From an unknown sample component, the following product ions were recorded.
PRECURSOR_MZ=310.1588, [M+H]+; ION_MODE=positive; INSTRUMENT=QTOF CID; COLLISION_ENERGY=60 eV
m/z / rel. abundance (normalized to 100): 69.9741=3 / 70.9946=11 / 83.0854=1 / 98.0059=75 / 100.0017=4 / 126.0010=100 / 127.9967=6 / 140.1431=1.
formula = C15H23N3O2S
smiles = Cc1cc(C(=O)NC(C)(C)C(=O)NCC2CCCC2)ns1
